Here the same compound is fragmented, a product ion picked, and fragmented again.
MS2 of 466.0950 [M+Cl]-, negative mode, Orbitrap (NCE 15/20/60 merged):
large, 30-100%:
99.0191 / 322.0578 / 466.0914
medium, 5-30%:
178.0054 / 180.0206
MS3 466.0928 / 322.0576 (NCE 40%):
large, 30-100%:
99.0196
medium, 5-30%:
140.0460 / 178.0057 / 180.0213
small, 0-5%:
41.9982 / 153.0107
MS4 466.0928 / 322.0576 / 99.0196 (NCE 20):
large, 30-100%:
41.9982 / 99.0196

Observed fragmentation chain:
C21H22Cl2N3O5-, minus C7H9ClO gives C14H13ClN3O4-, minus C11H10ClNO2 gives C3H3N2O2-
Provide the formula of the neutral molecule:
C21H22ClN3O5
Annotated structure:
O=C(CNC(=O)OCc1ccccc1)NCCN1Cc2cc(Cl)ccc2OCC1=O
